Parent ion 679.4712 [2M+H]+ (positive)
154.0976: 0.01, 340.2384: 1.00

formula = C21H29N3O
smiles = Cn1cncc1CCC(=O)NC(CC1CCCCC1)c1ccccc1
instrument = Bruker timsTOF Pro 2
collision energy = stepped 20/40/60 eV
ccs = 269.7
